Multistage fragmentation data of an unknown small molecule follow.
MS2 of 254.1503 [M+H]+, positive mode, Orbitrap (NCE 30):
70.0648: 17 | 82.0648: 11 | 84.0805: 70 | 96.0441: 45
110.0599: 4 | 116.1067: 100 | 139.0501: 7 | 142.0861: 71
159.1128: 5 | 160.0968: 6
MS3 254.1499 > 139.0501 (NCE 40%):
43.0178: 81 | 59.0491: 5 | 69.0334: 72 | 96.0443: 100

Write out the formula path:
C12H20N3O3+ -(C6H13NO)-> C6H7N2O2+
{"formula": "C12H19N3O3", "name": "3-methoxy-N-[(5-methyl-1,3-oxazol-4-yl)methyl]piperidine-1-carboxamide", "smiles": "c1(CNC(=O)N2CCCC(OC)C2)ncoc1C"}
